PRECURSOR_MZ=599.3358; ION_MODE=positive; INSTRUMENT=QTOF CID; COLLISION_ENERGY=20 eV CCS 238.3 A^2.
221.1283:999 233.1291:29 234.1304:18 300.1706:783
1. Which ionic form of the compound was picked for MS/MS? [2M+H]+
2. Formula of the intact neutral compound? C17H21N3O2
3. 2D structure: COc1ccccc1N1CCCC(NCc2cc[nH]c2)C1=O
4. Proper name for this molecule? 1-(2-methoxyphenyl)-3-{[(1H-pyrrol-3-yl)methyl]amino}piperidin-2-one
